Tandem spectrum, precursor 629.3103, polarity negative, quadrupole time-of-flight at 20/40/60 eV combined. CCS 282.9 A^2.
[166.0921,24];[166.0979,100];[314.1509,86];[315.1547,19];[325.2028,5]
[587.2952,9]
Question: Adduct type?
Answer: [2M-H]-
Question: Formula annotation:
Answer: C17H21N3O3
Question: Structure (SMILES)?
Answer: c1cccc(C(CNC(=O)c2c(C)nn(CC)c2C)C(=O)O)c1
